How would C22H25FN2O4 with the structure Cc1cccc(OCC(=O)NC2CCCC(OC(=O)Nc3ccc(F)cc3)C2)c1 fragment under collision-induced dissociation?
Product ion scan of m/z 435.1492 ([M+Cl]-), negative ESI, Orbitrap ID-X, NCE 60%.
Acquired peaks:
75.0080	9
106.0657	19
107.0496	100
204.1384	87
262.1440	8
